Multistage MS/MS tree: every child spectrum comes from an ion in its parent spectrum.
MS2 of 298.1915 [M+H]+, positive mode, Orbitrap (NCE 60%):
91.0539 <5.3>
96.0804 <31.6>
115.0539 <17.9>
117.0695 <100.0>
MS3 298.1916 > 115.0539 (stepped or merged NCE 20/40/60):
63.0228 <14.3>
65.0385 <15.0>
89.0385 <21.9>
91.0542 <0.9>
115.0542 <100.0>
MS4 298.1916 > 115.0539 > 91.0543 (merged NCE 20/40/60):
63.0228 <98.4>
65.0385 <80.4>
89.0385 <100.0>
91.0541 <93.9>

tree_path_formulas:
C18H24N3O+ -(C9H17N3O)-> C9H7+ -(C2)-> C7H7+
Question: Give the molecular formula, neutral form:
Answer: C18H23N3O
Question: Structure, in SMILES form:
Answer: c1ccc2c(c1)CCC2c1noc(CCC2CCCNC2)n1
